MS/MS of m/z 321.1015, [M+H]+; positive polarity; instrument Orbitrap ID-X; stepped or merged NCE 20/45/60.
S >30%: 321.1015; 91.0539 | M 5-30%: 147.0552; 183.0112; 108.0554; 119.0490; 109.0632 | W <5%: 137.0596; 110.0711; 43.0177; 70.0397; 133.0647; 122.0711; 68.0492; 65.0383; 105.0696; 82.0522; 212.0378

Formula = C14H16N4O3S
Smiles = C(C)(=O)c1ccc(S(=O)(=O)N2CC(Cn3cncn3)C2)cc1
